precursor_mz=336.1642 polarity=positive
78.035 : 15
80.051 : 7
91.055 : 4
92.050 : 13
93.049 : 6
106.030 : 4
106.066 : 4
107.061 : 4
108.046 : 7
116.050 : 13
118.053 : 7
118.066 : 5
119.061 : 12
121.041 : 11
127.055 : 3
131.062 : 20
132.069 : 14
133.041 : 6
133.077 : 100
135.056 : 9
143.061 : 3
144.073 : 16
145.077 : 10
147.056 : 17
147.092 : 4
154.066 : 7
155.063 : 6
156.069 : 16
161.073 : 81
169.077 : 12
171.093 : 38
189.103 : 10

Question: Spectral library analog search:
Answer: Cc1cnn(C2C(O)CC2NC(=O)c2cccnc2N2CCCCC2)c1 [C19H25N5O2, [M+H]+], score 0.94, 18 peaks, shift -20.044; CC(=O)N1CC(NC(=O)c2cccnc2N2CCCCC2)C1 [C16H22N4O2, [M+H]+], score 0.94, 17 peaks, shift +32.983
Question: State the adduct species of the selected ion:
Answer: [M+H]+
Question: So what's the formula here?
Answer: C16H19F2N5O
Question: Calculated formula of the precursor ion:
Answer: C16H20F2N5O+
Question: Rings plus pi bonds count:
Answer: 9
Question: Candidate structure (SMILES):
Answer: N(C(=O)c1cccnc1N1CCCCC1)c1cnn(CC(F)F)c1
Question: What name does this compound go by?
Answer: N-[1-(2,2-difluoroethyl)-1H-pyrazol-4-yl]-2-(piperidin-1-yl)pyridine-3-carboxamide
Question: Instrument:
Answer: Bruker timsTOF Pro 2
Question: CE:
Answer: 60 eV
Question: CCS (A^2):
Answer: 181.3
